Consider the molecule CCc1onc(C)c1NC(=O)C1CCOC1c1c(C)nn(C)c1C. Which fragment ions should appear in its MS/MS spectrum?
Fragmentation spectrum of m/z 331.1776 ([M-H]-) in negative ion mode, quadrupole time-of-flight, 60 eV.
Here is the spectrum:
|m/z|intensidade [%]|atribuição|
|:---|:---|:---|
|92.050|4|C6H6N-|
|94.029|5|C5H4NO-|
|96.033|100|C4H4N2O-|
|121.067|7||
|124.026|10|C5H4N2O2-|
|125.071|4|C6H9N2O-|
|137.036|65|C6H5N2O2-|
|152.065|4||
|160.063|70|C9H8N2O-|
|171.058|10|C10H7N2O-|
|171.094|5|C11H11N2-|
|172.064|8|C10H8N2O-|
|197.083|4||
|202.099|7|C11H12N3O-|
|215.097|4||
Ion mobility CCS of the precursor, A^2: 181.8
